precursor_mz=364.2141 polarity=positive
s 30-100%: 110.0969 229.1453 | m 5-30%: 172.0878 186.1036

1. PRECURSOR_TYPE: [M+H]+
2. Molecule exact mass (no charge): 363.2059
3. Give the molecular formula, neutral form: C21H25N5O
4. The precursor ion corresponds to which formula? C21H26N5O+
5. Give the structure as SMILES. Cc1ccccc1NC(=O)C(C)N1CCC(c2nnc3ccccn23)CC1
6. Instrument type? Bruker timsTOF Pro 2
7. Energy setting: 40 eV
8. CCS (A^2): 191.5
